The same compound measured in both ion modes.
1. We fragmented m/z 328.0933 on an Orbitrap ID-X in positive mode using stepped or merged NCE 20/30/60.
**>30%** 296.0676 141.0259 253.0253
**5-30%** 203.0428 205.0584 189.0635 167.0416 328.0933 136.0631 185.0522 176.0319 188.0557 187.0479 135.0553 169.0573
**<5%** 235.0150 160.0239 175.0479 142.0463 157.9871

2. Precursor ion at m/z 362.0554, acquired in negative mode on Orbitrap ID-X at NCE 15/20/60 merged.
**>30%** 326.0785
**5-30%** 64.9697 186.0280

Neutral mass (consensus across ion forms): 327.0860 from 328.0933 as [M+H]+; 327.0860 from 362.0554 as [M+Cl]-
FORMULA	C11H16F3N3O3S
FRAGMENTS	from the [M+H]+ precursor, 296.0676 C10H13F3N3O2S+; 253.0253 C8H8F3N2O2S+; 205.0584 C8H8F3N2O+; 203.0428 C8H6F3N2O+; 141.0259 C6H3F2N2+
SMILES	CCNS(=O)(=O)c1ccc(C(F)(F)F)nc1NCCOC
